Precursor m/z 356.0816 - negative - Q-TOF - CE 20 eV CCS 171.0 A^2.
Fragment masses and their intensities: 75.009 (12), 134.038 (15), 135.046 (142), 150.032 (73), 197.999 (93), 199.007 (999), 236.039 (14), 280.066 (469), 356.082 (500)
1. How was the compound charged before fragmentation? [M-H]-
2. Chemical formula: C15H19NO7S
3. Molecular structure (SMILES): COCC1(C(=O)O)CCCN1S(=O)(=O)c1cccc2c1OCCO2
